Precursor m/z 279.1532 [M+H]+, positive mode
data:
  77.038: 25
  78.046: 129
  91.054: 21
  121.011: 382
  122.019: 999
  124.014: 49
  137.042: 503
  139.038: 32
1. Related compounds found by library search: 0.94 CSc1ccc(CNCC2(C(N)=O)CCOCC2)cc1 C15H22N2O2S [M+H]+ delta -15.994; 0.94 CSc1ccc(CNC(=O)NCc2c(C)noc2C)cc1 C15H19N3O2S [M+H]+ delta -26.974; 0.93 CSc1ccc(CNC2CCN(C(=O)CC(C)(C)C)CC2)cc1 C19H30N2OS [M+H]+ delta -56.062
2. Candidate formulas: C15H22N2OS (+2.3 ppm), C12H20F2N2O3 (+6.2 ppm), C7H18F4N6O (-6.8 ppm); 18 CHNOPSFCl formulas within 10 ppm
3. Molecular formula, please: C15H22N2OS
4. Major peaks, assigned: 137.042 C8H9S+, 122.019 C7H6S+, 121.011 C7H5S+
5. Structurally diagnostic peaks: 91.054 = benzyl/tropylium; 77.038 = phenyl
6. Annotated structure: S(C)c1ccc(CN(C)CCC(=O)NC2CC2)cc1
7. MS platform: Bruker timsTOF Pro 2
8. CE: 60 eV
9. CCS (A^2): 169.9
